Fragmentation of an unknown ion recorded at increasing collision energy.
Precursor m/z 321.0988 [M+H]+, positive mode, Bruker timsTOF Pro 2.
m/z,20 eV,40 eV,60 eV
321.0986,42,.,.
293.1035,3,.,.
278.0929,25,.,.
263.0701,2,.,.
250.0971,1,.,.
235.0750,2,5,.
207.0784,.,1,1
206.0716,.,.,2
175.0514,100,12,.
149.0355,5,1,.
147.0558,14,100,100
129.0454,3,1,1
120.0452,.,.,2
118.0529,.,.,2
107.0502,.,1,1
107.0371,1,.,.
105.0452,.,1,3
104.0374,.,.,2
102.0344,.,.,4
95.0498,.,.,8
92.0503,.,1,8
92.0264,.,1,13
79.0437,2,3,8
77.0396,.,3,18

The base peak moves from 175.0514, C9H7N2O2+, at the lowest energy to 147.0558, C8H7N2O+, at the highest.
Assign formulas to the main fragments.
175.0514 C9H7N2O2+; 147.0558 C8H7N2O+; 92.0264 C4H2N3+; 77.0396 C6H5+
Neutral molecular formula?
C17H12N4O3
Translate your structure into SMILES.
c1cc(-c2cc(-c3nc(-c4ccc(OC)cc4)no3)no2)ccn1
Library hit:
4-{3-[3-(4-methoxyphenyl)-1,2,4-oxadiazol-5-yl]-1,2-oxazol-5-yl}pyridine
